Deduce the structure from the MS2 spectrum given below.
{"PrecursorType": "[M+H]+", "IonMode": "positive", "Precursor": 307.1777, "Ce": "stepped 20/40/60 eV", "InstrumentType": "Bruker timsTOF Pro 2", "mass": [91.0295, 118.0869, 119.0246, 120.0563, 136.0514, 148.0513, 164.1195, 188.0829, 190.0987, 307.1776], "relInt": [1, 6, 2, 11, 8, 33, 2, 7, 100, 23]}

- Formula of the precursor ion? C15H23N4O3+
- Loss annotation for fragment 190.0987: C5H11NO2
- Which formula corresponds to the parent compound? C15H22N4O3
- Structure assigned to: 4-hydroxy-2-(hydroxymethyl)-N-[2-(pyrrolidin-1-yl)pyridin-3-yl]pyrrolidine-1-carboxamide
- Report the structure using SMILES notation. O=C(Nc1cccnc1N1CCCC1)N1CC(O)CC1CO
